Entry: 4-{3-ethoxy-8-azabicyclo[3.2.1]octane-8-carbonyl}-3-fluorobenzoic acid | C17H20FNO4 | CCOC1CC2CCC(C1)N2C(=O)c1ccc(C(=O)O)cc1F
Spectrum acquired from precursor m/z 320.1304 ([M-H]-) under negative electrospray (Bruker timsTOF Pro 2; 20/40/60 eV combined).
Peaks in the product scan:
#Peak m/z,Abundance (%)
118.0296,2
181.0535,2
182.0609,2
210.0928,8
228.1032,3
256.1348,19
276.1414,100
320.1312,50
